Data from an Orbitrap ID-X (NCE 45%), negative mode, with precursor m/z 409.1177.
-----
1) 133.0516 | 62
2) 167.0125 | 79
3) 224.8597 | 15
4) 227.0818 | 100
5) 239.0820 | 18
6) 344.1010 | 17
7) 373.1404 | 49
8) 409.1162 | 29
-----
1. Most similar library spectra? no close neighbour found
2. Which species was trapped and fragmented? [M-H]-
3. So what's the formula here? C20H19ClN6O2
4. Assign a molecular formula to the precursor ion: C20H18ClN6O2-
5. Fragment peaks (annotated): 373.1404 C20H17N6O2-, 344.1010 C18H12N6O2-, 167.0125 C6H4ClN4-, 133.0516 C6H5N4-
6. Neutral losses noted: ClH (hydrogen chloride) to 373.1404
7. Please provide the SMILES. n1c(C2CCN(c3ncnc4[nH]cc(Cl)c34)CC2)[nH]c2cc(C(=O)OC)ccc12
